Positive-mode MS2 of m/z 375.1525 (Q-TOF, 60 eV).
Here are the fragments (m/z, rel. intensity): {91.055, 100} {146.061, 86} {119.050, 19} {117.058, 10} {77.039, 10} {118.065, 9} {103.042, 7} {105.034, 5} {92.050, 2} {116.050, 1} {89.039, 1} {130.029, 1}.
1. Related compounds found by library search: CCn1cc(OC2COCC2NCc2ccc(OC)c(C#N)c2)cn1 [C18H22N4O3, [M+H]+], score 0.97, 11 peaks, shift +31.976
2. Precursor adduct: [M+H]+
3. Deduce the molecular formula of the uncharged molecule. C20H20F2N2O3
4. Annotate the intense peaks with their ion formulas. 118.065 C8H8N+; 105.034 C7H5O+; 103.042 C7H5N+; 77.039 C6H5+
5. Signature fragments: 77.039 = phenyl
6. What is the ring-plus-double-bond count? 11
7. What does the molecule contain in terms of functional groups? methoxy; tertiary amine; nitrile; benzene ring; morpholine
8. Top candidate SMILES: FC(F)Oc1cccc(C2CN(Cc3ccc(OC)c(C#N)c3)CCO2)c1
